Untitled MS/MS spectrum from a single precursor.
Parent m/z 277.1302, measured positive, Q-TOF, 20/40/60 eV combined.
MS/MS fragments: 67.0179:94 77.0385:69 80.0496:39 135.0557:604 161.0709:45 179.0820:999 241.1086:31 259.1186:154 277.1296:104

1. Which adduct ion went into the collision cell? [M+H]+
2. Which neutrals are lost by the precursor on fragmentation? H2O (water) to 259.1186
3. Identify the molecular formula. C13H16N4O3
4. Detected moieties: amide; pyrazole
5. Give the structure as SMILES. CC1Cc2c(C(=O)NCc3ccon3)n[nH]c2C(C)O1
